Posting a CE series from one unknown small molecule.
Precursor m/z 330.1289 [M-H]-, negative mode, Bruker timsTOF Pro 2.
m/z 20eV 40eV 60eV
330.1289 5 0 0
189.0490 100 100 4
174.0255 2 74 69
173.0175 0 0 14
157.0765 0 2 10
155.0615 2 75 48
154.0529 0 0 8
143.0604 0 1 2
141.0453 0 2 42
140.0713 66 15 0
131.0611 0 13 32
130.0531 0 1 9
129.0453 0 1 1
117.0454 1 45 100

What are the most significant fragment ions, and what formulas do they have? 189.0490 C10H9N2S-; 174.0255 C9H6N2S-; 173.0175 C9H5N2S-; 140.0713 C7H10NO2-
What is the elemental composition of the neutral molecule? C17H21N3O2S
Can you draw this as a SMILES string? Cc1cc(-c2ncccc2NC(=O)NC2(CO)CCCC2)cs1
